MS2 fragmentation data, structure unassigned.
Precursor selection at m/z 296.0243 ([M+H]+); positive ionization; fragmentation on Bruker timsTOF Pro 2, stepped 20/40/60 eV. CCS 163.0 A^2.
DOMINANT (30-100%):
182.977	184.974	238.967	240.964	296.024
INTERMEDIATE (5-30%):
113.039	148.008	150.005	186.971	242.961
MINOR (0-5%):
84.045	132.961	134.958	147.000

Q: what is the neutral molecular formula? C14H11Cl2NO2. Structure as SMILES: O=C(c1ccc(-c2cccc(Cl)c2Cl)o1)N1CCC1.
